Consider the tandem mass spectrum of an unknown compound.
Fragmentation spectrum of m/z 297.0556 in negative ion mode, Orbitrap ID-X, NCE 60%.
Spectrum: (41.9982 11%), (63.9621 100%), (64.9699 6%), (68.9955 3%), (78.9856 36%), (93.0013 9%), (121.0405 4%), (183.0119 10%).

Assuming [M-H]-, subtracting the adduct gives 297.0556 + 1.0073 = 298.0629 Da for the neutral.
Against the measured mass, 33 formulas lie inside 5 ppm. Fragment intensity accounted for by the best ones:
C12H14N2O5S +1.8 ppm, 99%
C9H15FN2O6S -2.0 ppm, 99%
C10H16F2N2O2S2 +2.5 ppm, 99%
C7H15ClN6O3S +4.7 ppm, 99%
Candidate C12H14N2O5S preferred (+1.8 ppm, RDBE 7); candidates such as C9H15FN2O6S achieve the same coverage only with more heteroatom kinds.
Annotated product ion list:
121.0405 C6H5N2O-, loss of C6H8O4S
93.0013 C2H5O2S-, loss of C10H8N2O3
78.9856 CH3O2S-, loss of C11H10N2O3
64.9699 HO2S-, loss of C12H12N2O3
63.9621 O2S-, loss of C12H13N2O3
41.9982 CNO-, loss of C11H13NO4S; cyanate
Annotated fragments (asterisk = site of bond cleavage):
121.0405 *NC(=O)c1ccc(*)nc1
Annotation: O=C(NC1CCCS(=O)(=O)C1)c1ccc(C(=O)O)nc1, C12H14N2O5S
